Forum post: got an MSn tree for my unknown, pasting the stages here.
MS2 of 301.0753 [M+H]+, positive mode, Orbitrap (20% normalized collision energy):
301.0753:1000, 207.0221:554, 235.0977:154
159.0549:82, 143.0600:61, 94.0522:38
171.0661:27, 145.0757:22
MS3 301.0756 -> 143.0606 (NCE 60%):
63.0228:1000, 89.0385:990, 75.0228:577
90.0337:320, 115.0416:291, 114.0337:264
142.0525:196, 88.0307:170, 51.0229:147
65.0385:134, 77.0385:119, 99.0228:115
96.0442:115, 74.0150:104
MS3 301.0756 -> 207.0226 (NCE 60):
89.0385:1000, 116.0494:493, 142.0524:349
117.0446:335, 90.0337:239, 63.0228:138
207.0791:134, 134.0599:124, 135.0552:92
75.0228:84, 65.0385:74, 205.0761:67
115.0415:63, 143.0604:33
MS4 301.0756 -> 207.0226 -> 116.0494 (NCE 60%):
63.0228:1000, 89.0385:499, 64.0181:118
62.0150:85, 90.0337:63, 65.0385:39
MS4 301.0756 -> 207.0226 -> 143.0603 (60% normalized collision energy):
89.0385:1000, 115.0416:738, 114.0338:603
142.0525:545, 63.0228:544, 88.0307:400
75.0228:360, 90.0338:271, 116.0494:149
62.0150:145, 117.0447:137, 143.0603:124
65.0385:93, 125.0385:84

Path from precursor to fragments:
C14H13N4O2S+ -(C5H6N2O2S)-> C9H7N2+
C14H13N4O2S+ -(C5H6N2)-> C9H7N2O2S+ -(O2S)-> C9H7N2+
1. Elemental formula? C14H12N4O2S
2. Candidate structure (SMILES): O=S(=O)(Nc1ccccn1)c1ccc(-n2cccn2)cc1
3. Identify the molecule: 4-(1H-pyrazol-1-yl)-N-(pyridin-2-yl)benzene-1-sulfonamide
